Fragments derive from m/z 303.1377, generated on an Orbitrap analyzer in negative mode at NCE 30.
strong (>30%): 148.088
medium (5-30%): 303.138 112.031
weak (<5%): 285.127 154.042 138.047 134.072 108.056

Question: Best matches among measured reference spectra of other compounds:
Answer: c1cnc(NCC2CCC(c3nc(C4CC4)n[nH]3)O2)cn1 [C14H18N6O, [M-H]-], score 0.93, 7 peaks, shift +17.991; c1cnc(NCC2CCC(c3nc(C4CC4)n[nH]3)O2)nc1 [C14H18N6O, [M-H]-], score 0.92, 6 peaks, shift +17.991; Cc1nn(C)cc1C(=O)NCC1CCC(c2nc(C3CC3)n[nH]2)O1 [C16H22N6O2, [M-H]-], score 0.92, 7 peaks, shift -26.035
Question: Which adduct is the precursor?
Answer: [M-H]-
Question: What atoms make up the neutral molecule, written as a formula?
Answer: C14H17FN6O
Question: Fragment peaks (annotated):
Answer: 148.088 C8H10N3-, 134.072 C7H8N3-, 112.031 C4H3FN3-, 108.056 C5H6N3-
Question: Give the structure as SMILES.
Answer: n1cc(F)cnc1NCC1CCC(c2nc(C3CC3)n[nH]2)O1
